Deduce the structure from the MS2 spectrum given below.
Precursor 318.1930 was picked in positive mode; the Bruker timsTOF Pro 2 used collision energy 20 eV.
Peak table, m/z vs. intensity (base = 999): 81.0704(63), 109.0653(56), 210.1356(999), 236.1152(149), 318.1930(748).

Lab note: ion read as [M+H]+, so M = 318.1930 - 1.0073 = 317.1857 Da.
Taking C16H23N5O2 from the 15 candidates at 10 ppm (+1.7 ppm error, RDBE 8).
Identify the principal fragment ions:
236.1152 C10H14N5O2+, loss of C6H10
210.1356 C9H16N5O+, loss of C7H8O
109.0653 C7H9O+, loss of C9H15N5O
81.0704 C6H9+, loss of C10H15N5O2
Answer: 3-{1-[(1R,2S)-[1,1'-bi(cyclopropane)]-2-carbonyl]piperidin-4-yl}-N-methyl-1H-1,2,4-triazole-5-carboxamide; C16H23N5O2; CNC(=O)c1nc(C2CCN(C(=O)C3CC3C3CC3)CC2)n[nH]1
